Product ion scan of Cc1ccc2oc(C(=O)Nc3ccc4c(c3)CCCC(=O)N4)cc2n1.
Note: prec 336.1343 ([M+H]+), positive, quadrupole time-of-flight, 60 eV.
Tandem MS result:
77.039:60[C6H5+] 79.054:54 104.050:40[C7H6N+] 105.057:16[C7H7N+] 106.066:60[C7H8N+] 118.029:14[C7H4NO+] 130.065:6[C9H8N+] 132.080:5[C9H10N+] 133.053:16[C8H7NO+] 134.060:100[C8H8NO+] 147.092:5[C9H11N2+] 160.040:30[C9H6NO2+]
Collision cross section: 194.2
